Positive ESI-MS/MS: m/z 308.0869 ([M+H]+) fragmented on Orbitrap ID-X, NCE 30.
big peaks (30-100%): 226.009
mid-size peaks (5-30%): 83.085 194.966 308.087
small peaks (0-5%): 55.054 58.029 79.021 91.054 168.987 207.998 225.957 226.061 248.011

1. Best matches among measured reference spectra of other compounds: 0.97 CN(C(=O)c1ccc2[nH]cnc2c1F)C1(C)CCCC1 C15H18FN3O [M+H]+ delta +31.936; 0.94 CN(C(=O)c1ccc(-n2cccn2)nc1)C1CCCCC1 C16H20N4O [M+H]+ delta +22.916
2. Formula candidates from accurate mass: C15H18NO2PS (+0.1 ppm), C22H10FN (-0.3 ppm), C16H18ClNOS (-0.5 ppm); 24 CHNOPSFCl formulas within 5 ppm
3. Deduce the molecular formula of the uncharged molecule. C16H18ClNOS
4. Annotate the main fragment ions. 226.009 C10H9ClNOS+, 194.966 C9H4ClOS+, 83.085 C6H11+
5. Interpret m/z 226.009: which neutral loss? C6H10
6. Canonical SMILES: C1(N(C)C(=O)c2sc3ccccc3c2Cl)CCCCC1
